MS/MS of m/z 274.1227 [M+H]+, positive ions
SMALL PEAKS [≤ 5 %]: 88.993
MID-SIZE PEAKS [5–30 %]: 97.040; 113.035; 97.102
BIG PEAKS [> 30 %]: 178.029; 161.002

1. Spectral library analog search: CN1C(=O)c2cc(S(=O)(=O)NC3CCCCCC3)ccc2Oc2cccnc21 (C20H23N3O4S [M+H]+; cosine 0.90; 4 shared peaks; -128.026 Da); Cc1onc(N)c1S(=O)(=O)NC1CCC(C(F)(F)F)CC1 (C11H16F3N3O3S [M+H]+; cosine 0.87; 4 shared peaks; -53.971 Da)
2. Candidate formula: C11H19N3O3S
3. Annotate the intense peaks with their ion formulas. 178.029 C4H8N3O3S+; 161.002 C4H5N2O3S+; 97.040 C4H5N2O+
4. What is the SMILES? Cc1onc(N)c1S(=O)(=O)NC1CCCC1(C)C
5. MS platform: Bruker timsTOF Pro 2
6. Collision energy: 40 eV
7. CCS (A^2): 162.8
